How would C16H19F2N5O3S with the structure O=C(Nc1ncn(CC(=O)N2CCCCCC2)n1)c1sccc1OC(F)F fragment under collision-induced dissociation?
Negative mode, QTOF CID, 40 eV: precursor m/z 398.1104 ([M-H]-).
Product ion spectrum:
348.1138 14
248.1143 5
148.9873 27
128.9810 7
108.9745 3
98.9900 100
CCS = 189.5
